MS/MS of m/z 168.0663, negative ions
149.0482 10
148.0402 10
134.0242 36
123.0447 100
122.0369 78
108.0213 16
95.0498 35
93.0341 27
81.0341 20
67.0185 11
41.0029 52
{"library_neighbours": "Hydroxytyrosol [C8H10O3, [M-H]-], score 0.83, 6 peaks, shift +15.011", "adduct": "[M-H]-", "neutral_mass": "169.0739", "formula": "C8H11NO3", "fragments": "123.0447 C7H7O2-, 122.0369 C7H6O2-, 95.0498 C6H7O-, 93.0341 C6H5O-, 41.0029 C2HO-", "class": "Phenols / Benzenediols", "groups": "phenol; alcohol; primary amine; benzene ring", "smiles": "NCC(O)c1ccc(O)c(O)c1", "name": "norepinephrine", "reported_from": "Vicia faba, Portulaca oleracea, Homo sapiens, Portulaca grandiflora", "instrument": "Orbitrap ID-X", "collision_energy": "60% (normalized)"}
